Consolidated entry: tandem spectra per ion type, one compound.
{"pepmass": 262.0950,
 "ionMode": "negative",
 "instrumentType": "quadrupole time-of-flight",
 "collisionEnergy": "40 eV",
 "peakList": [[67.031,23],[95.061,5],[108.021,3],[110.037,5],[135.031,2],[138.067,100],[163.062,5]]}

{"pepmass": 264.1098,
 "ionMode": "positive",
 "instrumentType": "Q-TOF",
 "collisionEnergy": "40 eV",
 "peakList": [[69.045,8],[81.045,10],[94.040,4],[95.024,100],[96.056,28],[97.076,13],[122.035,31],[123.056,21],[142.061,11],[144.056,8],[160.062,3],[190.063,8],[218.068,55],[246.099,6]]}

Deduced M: 263.1023 from 262.0950 as [M-H]-; 263.1025 from 264.1098 as [M+H]+.
Question: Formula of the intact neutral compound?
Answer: C11H13N5O3
Question: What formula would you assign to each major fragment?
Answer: from the [M+H]+ precursor, 218.068 C9H8N5O2+; 123.056 C6H7N2O+; 122.035 C5H4N3O+; 96.056 C4H6N3+; 95.024 C4H3N2O+
Question: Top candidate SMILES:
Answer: CCn1nccc1C(=O)Nc1ccn(CC(=O)O)n1
